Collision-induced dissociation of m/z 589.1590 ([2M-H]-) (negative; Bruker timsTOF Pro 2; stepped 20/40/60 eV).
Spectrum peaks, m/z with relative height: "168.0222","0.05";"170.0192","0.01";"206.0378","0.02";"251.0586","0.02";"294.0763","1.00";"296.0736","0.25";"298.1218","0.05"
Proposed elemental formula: C12H14ClN5O2
Identify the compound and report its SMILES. COCC(NC(=O)c1ccc(C)c(Cl)c1)c1nnn[nH]1
